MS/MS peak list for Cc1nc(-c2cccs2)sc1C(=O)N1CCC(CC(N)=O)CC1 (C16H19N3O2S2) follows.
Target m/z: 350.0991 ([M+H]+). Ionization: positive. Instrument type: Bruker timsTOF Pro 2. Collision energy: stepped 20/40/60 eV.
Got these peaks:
70.995 = 5
110.006 = 7 (C5H4NS+)
126.968 = 29
138.968 = 7
179.994 = 28 (C8H6NS2+)
207.989 = 100 (C9H6NOS2+)
209.986 = 12
350.100 = 61 (C16H20N3O2S2+)
